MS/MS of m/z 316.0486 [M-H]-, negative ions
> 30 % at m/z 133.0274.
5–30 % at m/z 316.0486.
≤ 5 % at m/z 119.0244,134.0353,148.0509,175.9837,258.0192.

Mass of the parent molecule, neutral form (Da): 317.0567. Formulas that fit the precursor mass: C13H8FN5O4 (-0.5 ppm), C10H21Cl2N3S2 (+1.5 ppm), C10H17F2NO4S2 (-2.6 ppm), C15H12ClN3O3 (-2.7 ppm); 33 CHNOPSFCl formulas within 5 ppm. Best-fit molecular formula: C15H12ClN3O3. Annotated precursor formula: C15H11ClN3O3-. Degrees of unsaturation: 11. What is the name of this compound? 5-{5-[(3-CHLORO-4-METHOXYPHENYL)METHYL]-1,2,4-OXADIAZOL-3-YL}-1,2-DIHYDROPYRIDIN-2-ONE. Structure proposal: COc1ccc(Cc2nc(-c3ccc(=O)[nH]c3)no2)cc1Cl. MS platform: Orbitrap ID-X. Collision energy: 30% (normalized).
